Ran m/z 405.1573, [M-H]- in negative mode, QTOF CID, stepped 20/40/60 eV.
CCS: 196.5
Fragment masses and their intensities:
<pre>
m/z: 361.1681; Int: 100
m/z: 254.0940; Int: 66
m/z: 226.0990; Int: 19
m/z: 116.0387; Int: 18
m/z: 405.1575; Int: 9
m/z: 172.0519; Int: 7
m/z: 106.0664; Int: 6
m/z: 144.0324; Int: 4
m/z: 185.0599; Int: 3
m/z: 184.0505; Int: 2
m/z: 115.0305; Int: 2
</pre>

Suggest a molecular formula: C22H22N4O4
2D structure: CN(C(=O)C1CCN(C(=O)c2ccc3[nH]nc(C(=O)O)c3c2)CC1)c1ccccc1
